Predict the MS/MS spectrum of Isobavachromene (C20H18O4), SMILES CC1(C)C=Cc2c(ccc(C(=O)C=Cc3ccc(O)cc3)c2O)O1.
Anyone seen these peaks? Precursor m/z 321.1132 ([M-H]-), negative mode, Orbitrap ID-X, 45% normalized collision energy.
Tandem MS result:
mz,intensity
119.050,999
157.065,76
201.055,123
